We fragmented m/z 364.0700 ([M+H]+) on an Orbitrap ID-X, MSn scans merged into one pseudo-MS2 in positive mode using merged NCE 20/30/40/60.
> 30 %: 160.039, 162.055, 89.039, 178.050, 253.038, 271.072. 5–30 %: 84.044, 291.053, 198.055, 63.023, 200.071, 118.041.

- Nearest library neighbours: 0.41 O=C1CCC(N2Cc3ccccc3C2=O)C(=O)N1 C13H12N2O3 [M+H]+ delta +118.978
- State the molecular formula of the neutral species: C16H14ClN3O5
- Calculated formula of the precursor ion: C16H15ClN3O5+
- Note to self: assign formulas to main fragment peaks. 162.055 C9H8NO2+; 160.039 C9H6NO2+; 89.039 C7H5+
- Groups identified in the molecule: amide; imide; benzene ring
- Write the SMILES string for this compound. O=C(CCl)NCc1cccc2c1C(=O)N(C1CCC(=O)NC1=O)C2=O
- Chemical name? TNF-alpha-IN-1
